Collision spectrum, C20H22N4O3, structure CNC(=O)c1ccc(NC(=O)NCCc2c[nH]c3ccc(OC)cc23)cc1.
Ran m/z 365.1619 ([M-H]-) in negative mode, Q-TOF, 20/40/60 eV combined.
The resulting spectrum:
[189.1032,1.00][C11H13N2O-] [149.0723,0.93][C8H9N2O-] [92.0513,0.82][C6H6N-] [174.0800,0.66][C10H10N2O-] [144.0455,0.45][C9H6NO-]
[365.1624,0.22][C20H21N4O3-] [215.0818,0.14][C12H11N2O2-] [175.0514,0.05][C9H7N2O2-]
CCS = 184.3
